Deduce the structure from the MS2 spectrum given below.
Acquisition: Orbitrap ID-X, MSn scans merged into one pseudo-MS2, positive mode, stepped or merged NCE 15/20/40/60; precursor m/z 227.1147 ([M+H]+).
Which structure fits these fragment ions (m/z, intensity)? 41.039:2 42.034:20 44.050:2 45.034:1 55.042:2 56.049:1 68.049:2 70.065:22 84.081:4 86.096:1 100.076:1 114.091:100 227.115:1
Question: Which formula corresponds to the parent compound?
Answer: C9H14N4O3
Question: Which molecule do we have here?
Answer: Nimorazole
Question: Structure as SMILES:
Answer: C1COCCN1CCn1cncc1[N+](=O)[O-]
